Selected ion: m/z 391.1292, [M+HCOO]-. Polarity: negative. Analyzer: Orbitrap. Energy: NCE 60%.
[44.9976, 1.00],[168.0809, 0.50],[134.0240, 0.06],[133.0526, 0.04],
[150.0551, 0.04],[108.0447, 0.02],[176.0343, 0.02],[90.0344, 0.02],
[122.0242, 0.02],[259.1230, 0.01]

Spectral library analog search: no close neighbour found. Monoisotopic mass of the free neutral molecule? 346.1317. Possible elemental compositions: C9H18F4N8S (-0.4 ppm), C15H19N6O2P (+0.8 ppm), C21H18N2O3 (-2.2 ppm); 41 CHNOPSFCl formulas within 5 ppm. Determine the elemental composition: C21H18N2O3. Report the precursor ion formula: C22H19N2O5-. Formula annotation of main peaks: 168.0809 C12H10N-; 150.0551 C8H8NO2-; 134.0240 C7H4NO2-; 133.0526 C8H7NO-; 44.9976 CHO2-. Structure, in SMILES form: CC(=O)Nc1cccc(OC(=O)N(c2ccccc2)c2ccccc2)c1. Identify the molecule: 3-(acetylamino)phenyl diphenylcarbamate.
